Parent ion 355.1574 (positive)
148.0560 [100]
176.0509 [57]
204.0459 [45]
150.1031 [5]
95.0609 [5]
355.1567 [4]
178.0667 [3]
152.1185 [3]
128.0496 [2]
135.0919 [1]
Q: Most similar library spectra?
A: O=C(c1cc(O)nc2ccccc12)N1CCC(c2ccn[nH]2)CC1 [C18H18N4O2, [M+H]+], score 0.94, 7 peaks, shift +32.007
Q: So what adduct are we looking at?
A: [M+H]+
Q: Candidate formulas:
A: C18H26O5S (+0.1 ppm), C19H19FN4O2 (+2.6 ppm), C19H27FOS2 (+3.9 ppm); 65 CHNOPSFCl formulas within 10 ppm
Q: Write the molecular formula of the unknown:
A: C19H19FN4O2
Q: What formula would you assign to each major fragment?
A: 204.0459 C11H7FNO2+; 176.0509 C10H7FNO+; 148.0560 C9H7FN+
Q: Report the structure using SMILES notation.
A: Cc1cc(F)c2nc(O)cc(C(=O)N3CCC(c4ccn[nH]4)CC3)c2c1
Q: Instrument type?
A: Bruker timsTOF Pro 2
Q: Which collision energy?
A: 40 eV
Q: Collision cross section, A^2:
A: 186.3
